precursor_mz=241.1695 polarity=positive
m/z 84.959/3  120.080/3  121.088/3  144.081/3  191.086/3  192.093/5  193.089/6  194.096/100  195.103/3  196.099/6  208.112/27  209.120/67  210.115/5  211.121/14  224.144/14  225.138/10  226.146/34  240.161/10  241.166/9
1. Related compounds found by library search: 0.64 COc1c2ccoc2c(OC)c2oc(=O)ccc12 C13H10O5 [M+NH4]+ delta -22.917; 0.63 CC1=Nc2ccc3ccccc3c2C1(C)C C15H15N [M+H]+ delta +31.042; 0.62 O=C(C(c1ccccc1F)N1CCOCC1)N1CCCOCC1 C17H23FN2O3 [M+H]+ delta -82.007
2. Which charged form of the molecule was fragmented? [M+H]+
3. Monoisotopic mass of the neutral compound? 240.1626
4. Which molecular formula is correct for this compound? C16H20N2
5. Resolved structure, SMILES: c1(-c2cc(C)c(N)c(C)c2)cc(C)c(N)c(C)c1
6. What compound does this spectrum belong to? 3,3',5,5'-Tetramethylbenzidine
7. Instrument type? Orbitrap ID-X
8. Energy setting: NCE 60%
